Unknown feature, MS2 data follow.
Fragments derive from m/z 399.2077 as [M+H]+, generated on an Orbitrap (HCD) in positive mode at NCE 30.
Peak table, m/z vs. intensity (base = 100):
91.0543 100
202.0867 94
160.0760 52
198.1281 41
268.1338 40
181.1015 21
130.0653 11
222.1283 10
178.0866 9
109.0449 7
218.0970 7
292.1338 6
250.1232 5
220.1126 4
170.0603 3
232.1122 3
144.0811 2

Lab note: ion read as [M+H]+, so M = 399.2077 - 1.0073 = 398.2004 Da.
For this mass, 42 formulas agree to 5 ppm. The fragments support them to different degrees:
C23H27FN2O3 -0.4 ppm, 100%
C17H28FN6O2P +2.2 ppm, 98%
C26H26N2O2 +2.5 ppm, 98%
C16H24F2N8O2 +3.5 ppm, 95%
Tied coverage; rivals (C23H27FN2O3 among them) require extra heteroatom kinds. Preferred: C26H26N2O2, +2.5 ppm, RDBE 15.
Explaining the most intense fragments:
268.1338 C17H18NO2+, loss of C9H9N
202.0867 C12H12NO2+, loss of C14H15N
198.1281 C14H16N+, loss of C12H11NO2
181.1015 C14H13+, loss of C12H14N2O2
160.0760 C10H10NO+, loss of C16H17NO
130.0653 C9H8N+, loss of C17H19NO2; indolylmethyl (quinolinium)
91.0543 C7H7+, loss of C19H20N2O2; benzyl/tropylium
Annotation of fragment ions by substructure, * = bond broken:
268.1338 *C(C(=O)OC)N(Cc1ccccc1)Cc1ccccc1
202.0867 *C(Cc1c[nH]c2ccccc12)C(=O)OC
198.1281 *N(Cc1ccccc1)Cc1ccccc1
130.0653 *Cc1c[nH]c2ccccc12
Final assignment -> TRPM8 antagonist 2, C26H26N2O2, COC(=O)C(Cc1c[nH]c2ccccc12)N(Cc1ccccc1)Cc1ccccc1
